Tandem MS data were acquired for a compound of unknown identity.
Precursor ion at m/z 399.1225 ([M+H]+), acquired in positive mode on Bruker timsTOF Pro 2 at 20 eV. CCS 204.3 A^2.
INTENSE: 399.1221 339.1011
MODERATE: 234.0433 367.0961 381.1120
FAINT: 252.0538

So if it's [M+H]+, the molecule itself is 399.1225 - 1.0073 = 398.1152 Da.
Mass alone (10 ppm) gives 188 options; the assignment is C20H19ClN4O3, error +1.6 ppm, RDBE 13.
Working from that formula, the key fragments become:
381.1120 C20H18ClN4O2+, loss of water (H2O)
367.0961 C19H16ClN4O2+, loss of methanol (CH4O)
339.1011 C18H16ClN4O+, loss of C2H4O2
234.0433 C11H9ClN3O+, loss of C9H11NO2
Explained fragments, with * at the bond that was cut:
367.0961 *C(=O)Cc1cccc(NC(=O)c2nc(CC)n(-c3ccccc3Cl)n2)c1
339.1011 *Cc1cccc(NC(=O)c2nc(CC)n(-c3ccccc3Cl)n2)c1
234.0433 *C(=O)c1nc(CC)n(-c2ccccc2Cl)n1
Compound: methyl 2-{3-[1-(2-chlorophenyl)-5-ethyl-1H-1,2,4-triazole-3-amido]phenyl}acetate. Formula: C20H19ClN4O3. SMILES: CCc1nc(C(=O)Nc2cccc(CC(=O)OC)c2)nn1-c1ccccc1Cl.
